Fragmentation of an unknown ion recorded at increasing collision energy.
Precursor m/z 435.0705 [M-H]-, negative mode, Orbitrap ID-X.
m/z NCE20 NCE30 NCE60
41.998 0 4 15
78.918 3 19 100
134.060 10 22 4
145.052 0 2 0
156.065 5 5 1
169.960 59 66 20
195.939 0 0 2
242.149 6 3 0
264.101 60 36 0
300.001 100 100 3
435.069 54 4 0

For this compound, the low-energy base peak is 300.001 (C15H11BrNO-) and the high-energy base peak is 78.918 (Br-).
Q: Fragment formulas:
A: 300.001 C15H11BrNO-; 264.101 C17H14NO2-; 169.960 C6H5BrN-; 134.060 C8H8NO-; 78.918 Br-; 41.998 CNO-
Q: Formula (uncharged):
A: C23H21BrN2O2
Q: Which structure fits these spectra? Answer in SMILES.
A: c1cc(C(=O)NC(Cc2ccccc2)C(=O)Nc2ccc(Br)cc2)ccc1C
